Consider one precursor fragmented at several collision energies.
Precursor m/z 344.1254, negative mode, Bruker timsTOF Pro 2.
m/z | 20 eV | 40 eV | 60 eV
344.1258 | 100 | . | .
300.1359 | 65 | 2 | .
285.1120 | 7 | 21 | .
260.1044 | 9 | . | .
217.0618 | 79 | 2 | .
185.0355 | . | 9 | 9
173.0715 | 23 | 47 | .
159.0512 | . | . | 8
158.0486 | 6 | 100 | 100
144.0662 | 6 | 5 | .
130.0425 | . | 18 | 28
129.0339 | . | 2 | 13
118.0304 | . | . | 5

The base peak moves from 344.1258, C17H18N3O5-, at the lowest energy to 158.0486, C9H6N2O-, at the highest.
{"adduct": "[M-H]-", "fragments": "300.1359 C16H18N3O3-; 173.0715 C10H9N2O-; 158.0486 C9H6N2O-; 130.0425 C7H4N3-", "formula": "C17H19N3O5", "smiles": "COc1ccc(-c2n[nH]cc2C(=O)N2CCOC(CC(=O)O)C2)cc1", "name": "2-{4-[3-(4-methoxyphenyl)-1H-pyrazole-4-carbonyl]morpholin-2-yl}acetic acid"}
